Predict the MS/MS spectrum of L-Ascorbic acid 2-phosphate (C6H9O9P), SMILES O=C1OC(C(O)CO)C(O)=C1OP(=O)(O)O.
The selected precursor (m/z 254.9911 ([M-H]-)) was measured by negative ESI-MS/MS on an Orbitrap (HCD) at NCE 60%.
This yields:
mz,intensity,formula
78.9586,100,O3P-
62.9637,14,O2P-
